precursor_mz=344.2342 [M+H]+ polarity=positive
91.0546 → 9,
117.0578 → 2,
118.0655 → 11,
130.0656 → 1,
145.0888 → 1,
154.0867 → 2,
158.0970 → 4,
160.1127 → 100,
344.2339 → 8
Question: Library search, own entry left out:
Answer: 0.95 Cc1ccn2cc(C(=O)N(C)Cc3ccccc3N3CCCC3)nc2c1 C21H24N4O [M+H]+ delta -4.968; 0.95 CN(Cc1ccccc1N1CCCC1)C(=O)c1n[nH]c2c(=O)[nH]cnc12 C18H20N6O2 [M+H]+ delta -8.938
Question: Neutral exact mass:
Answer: 343.2260
Question: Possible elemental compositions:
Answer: C20H29N3O2 (+2.8 ppm), C15H29F4N3O (+6.5 ppm), C17H30F5N (-8.5 ppm); 20 CHNOPSFCl formulas within 10 ppm
Question: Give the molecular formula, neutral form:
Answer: C20H29N3O2
Question: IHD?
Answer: 8
Question: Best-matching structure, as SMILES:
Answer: c1(N2CCCC2)ccccc1CN(C)C(=O)CNC(=O)C1CCCC1
Question: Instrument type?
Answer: Bruker timsTOF Pro 2
Question: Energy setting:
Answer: stepped 20/40/60 eV
Question: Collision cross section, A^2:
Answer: 181.1
